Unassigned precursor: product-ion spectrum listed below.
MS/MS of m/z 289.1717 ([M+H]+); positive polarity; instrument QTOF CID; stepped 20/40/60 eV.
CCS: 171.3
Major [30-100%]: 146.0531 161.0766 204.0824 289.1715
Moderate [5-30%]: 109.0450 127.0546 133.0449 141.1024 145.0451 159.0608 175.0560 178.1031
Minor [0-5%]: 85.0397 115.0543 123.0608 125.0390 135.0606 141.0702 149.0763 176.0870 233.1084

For [M+H]+ the neutral molecule weighs 289.1717 - 1.0073 = 288.1644.
Even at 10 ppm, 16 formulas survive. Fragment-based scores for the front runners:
C9H23ClF2N6 +1.2 ppm, 24%
C17H21FN2O +2.2 ppm, 100%
C7H19F3N8O +3.6 ppm, 36%
C7H22F2N8S -4.2 ppm, 12%
C10H18F2N8 +7.5 ppm, 65%
On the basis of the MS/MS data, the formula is C17H21FN2O (+2.2 ppm; 8 rings and double bonds).
Fragment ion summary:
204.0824 C12H11FNO+, loss of C5H11N
178.1031 C11H13FN+, loss of C6H9NO
175.0560 C11H8FO+, loss of C6H14N2
161.0766 C11H10F+, loss of C6H12N2O
146.0531 C10H7F+, loss of C7H15N2O
133.0449 C9H6F+, loss of C8H16N2O
109.0450 C7H6F+, loss of C10H16N2O; fluorobenzyl
Structural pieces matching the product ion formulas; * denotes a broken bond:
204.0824 *C(=O)N1CC=C(c2ccccc2F)CC1
178.1031 *N1CC=C(c2ccccc2F)CC1
161.0766 *CC=C(CC*)c1ccccc1F
Pretty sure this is O=C(NCCC1CC1)N1CC=C(c2ccccc2F)CC1 - formula checks out as C17H21FN2O.
